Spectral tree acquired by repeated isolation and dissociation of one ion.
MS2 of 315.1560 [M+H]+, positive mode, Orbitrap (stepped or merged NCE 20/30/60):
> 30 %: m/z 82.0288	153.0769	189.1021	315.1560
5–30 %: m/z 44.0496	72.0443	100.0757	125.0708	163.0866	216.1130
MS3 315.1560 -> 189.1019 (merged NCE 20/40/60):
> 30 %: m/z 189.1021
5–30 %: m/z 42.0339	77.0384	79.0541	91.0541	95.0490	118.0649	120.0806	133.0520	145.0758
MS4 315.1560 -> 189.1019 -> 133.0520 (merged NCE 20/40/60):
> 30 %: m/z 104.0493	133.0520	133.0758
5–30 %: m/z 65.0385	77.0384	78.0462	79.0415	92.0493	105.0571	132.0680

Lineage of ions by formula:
C15H19N6O2+ -(C4H6N4O)-> C11H13N2O+
- Identify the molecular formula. C15H18N6O2
- Inferred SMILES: Cc1nn(CCNC(=O)c2cn(C)nn2)c(C)c1-c1ccco1
